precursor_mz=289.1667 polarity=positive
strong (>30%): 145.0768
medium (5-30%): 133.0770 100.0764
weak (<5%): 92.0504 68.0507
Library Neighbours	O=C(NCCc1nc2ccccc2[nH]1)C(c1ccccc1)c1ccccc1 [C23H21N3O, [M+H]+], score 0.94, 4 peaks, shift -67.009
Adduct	[M+H]+
Formula	C15H20N4O2
Smiles	COC1CC(C(N)=O)N(Cc2cnc3c(C)cccn23)C1
Instrument	Bruker timsTOF Pro 2
Collision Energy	40 eV
Ccs	160.4
